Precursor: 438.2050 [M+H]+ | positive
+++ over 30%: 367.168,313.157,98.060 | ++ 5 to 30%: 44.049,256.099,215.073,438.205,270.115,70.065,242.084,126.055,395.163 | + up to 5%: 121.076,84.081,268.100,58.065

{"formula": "C22H24FN7O2", "fragments": "367.168 C19H20FN6O+, 313.157 C16H18FN6+, 270.115 C14H13FN5+, 256.099 C13H11FN5+, 215.073 C11H8FN4+, 98.060 C5H8NO+, 70.065 C4H8N+, 44.049 C2H6N+", "groups": "amide, lactam, benzene ring, aryl fluoride", "smiles": "CN1CC(C(=O)N2CCCN(c3ccc4nnc(-c5cccc(F)c5)n4n3)CC2)CC1=O", "instrument": "Orbitrap ID-X", "collision_energy": "NCE 60%"}
